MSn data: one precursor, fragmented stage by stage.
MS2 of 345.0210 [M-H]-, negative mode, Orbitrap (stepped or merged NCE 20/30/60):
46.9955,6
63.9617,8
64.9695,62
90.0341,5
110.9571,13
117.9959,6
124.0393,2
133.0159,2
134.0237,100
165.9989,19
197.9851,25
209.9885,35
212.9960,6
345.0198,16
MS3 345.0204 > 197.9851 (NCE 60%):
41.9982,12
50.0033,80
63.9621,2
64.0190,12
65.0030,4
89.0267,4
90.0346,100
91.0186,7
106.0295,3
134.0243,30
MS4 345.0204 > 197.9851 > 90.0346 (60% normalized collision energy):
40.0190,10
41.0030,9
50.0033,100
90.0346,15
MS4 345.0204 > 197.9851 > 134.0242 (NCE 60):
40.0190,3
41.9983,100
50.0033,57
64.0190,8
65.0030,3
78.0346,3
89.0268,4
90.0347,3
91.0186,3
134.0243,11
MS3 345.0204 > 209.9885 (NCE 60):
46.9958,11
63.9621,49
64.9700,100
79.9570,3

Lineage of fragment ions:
C12H13N2O6S2- -(C5H9NO2S)-> C7H4NO4S- -(CO4S)-> C6H4N-
C12H13N2O6S2- -(C5H9NO2S)-> C7H4NO4S- -(O2S)-> C7H4NO2-
C12H13N2O6S2- -(C7H5NO2)-> C5H8NO4S2-
Q: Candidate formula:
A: C12H14N2O6S2
Q: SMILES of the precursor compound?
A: CSCCC(NS(=O)(=O)c1ccc2[nH]c(=O)oc2c1)C(=O)O
